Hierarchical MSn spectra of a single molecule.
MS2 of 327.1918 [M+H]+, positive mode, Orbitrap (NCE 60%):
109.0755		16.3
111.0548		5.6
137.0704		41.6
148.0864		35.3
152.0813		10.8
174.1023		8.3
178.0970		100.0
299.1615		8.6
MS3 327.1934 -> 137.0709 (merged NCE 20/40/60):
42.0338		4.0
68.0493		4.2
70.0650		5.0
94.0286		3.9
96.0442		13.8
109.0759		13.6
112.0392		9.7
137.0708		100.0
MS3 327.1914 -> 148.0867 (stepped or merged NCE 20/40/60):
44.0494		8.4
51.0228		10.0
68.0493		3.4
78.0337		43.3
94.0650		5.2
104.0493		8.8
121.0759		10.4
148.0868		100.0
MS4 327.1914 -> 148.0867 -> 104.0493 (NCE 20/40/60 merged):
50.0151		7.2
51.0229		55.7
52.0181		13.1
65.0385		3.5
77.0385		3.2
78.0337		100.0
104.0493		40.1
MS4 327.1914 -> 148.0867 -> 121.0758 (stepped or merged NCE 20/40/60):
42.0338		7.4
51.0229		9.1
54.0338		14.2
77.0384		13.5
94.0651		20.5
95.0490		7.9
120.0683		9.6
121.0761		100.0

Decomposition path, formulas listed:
C17H23N6O+ -(C10H14N4)-> C7H9N2O+
C17H23N6O+ -(C9H13N3O)-> C8H10N3+ -(CH4N2)-> C7H6N+
C17H23N6O+ -(C9H13N3O)-> C8H10N3+ -(CHN)-> C7H9N2+
Q: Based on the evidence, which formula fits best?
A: C17H22N6O
Q: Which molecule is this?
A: 4-cyclobutyl-6-[4-(6-methoxypyrimidin-4-yl)piperazin-1-yl]pyrimidine
Q: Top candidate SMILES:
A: n1cnc(C2CCC2)cc1N1CCN(c2cc(OC)ncn2)CC1
